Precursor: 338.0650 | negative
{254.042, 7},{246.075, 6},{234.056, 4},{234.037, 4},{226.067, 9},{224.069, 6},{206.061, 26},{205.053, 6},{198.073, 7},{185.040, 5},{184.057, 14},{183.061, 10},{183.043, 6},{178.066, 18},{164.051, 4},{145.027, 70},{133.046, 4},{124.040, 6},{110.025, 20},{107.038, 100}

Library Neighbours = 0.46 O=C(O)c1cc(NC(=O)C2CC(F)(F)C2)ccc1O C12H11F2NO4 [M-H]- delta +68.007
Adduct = [M-H]-
Formula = C16H12F3NO4
Smiles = O=C(O)c1coc(C(=O)NC2CC2c2ccccc2C(F)(F)F)c1
Name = 5-({2-[2-(trifluoromethyl)phenyl]cyclopropyl}carbamoyl)furan-3-carboxylic acid
Instrument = Bruker timsTOF Pro 2
Collision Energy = 40 eV
Ccs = 186.3
